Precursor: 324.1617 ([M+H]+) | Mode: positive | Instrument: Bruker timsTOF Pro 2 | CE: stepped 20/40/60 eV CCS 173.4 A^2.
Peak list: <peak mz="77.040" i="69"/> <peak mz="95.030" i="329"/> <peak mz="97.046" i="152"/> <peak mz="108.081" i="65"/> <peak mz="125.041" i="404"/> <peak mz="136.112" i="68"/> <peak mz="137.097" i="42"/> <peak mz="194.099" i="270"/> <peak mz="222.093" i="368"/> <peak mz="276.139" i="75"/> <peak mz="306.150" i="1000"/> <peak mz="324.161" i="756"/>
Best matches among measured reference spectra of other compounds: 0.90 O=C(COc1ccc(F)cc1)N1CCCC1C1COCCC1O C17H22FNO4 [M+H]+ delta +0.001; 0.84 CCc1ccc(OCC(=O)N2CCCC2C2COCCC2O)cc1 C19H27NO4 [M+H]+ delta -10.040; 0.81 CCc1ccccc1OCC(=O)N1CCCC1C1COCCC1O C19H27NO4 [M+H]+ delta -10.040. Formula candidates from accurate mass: C18H18FN5 (-0.6 ppm), C17H22FNO4 (+3.5 ppm), C7H21ClF3N9 (-5.0 ppm), C14H24ClF2N3O (-9.8 ppm); 30 CHNOPSFCl formulas within 10 ppm. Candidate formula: C17H22FNO4. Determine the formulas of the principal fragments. 306.150 C17H21FNO3+, 276.139 C16H19FNO2+, 222.093 C12H13FNO2+, 194.099 C11H13FNO+, 136.112 C9H14N+, 125.041 C7H6FO+, 97.046 C6H6F+, 95.030 C6H4F+. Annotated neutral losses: H2O (water) to 306.150. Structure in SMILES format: O=C(COc1cccc(F)c1)N1CCCC1C1COCCC1O. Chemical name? 2-(3-fluorophenoxy)-1-[2-(4-hydroxyoxan-3-yl)pyrrolidin-1-yl]ethan-1-one.
